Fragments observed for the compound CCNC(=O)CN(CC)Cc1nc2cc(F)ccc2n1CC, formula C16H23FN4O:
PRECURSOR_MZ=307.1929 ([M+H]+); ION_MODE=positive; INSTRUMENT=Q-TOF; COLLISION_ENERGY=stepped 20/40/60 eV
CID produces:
# LARGE [30-100%]
177.0831; 234.1406; 143.1184; 307.1933
# MEDIUM [5-30%]
262.1355; 149.0518; 136.0546
# SMALL [0-5%]
109.0456; 137.0527; 110.0416; 122.0405; 165.0833
Ion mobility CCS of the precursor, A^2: 173.2
